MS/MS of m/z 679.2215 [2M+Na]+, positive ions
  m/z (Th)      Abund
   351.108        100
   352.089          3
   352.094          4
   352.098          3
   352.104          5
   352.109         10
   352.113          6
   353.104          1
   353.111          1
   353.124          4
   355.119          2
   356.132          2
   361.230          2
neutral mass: 328.1172
formula: C16H16N4O4
instrument: Bruker timsTOF Pro 2
collision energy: 20 eV
ccs: 253.8
